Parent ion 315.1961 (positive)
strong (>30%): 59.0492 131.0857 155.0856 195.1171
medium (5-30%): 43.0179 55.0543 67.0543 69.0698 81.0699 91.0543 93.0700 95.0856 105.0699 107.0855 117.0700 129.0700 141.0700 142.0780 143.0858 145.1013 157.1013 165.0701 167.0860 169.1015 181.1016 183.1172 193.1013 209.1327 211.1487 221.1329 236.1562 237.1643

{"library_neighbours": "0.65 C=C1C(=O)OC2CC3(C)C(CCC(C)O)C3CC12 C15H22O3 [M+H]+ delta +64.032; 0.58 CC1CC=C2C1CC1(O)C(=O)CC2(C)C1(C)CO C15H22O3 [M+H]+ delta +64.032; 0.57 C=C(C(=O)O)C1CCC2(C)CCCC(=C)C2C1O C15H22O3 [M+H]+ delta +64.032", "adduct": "[M+H-H2O]+", "formula": "C20H28O4", "fragments": "195.1171 C15H15+, 155.0856 C12H11+, 59.0492 C3H7O+", "instrument": "Orbitrap ID-X", "collision_energy": "NCE 60%"}
